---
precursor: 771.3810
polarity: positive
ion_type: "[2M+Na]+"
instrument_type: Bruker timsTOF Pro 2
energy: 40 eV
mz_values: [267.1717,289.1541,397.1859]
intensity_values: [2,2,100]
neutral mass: 374.1954
formula: C19H26N4O4
smiles: O=C(CCc1nc(-c2ccco2)no1)N1CCC(CN2CCOCC2)CC1
name: 3-[3-(furan-2-yl)-1,2,4-oxadiazol-5-yl]-1-{4-[(morpholin-4-yl)methyl]piperidin-1-yl}propan-1-one
